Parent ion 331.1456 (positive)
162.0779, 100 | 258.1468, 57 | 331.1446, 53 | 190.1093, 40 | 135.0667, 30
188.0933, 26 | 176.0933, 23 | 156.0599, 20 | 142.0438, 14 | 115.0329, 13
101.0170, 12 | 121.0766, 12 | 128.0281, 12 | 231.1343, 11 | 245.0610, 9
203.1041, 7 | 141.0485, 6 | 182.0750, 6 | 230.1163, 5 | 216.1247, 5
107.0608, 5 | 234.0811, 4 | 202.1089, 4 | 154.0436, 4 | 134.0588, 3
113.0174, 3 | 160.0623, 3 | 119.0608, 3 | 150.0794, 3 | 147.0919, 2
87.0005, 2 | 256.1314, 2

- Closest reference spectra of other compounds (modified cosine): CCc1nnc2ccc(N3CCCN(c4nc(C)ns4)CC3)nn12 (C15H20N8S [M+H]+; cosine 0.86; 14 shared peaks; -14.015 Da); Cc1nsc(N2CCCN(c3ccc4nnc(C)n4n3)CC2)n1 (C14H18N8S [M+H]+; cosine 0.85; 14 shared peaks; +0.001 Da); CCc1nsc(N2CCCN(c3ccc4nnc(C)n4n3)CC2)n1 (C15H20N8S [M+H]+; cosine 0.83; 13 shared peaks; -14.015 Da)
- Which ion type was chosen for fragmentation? [M+H]+
- Neutral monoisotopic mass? 330.1375
- Which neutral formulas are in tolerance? C14H18N8S (+2.5 ppm), C26H18 (-7.7 ppm), C13H25F3N2S2 (-8.5 ppm); 59 CHNOPSFCl formulas within 10 ppm
- What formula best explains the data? C14H18N8S
- Major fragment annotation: 190.1093 C9H12N5+, 162.0779 C7H8N5+, 135.0667 C6H7N4+
- Canonical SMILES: Cc1nsc(N2CCCN(c3ccc4nc(C)nn4n3)CC2)n1
- Which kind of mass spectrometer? Bruker timsTOF Pro 2
- Which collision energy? 40 eV
- CCS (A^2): 169.8
